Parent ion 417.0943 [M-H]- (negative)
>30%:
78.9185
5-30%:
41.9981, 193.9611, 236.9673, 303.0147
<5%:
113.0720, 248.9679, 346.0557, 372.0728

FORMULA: C19H23BrN4O2
FRAGMENTS: 303.0147 C14H12BrN2O-; 193.9611 C8H5BrN-; 78.9185 Br-
DIAGNOSTIC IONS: 78.9185 = bromide, 41.9981 = cyanate
NAME: 1-[1-(4-bromo-1H-indole-2-carbonyl)piperidin-4-yl]pyrrolidine-2-carboxamide
SMILES: NC(=O)C1CCCN1C1CCN(C(=O)c2cc3c(Br)cccc3[nH]2)CC1
INSTRUMENT: Orbitrap ID-X
COLLISION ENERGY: NCE 60%
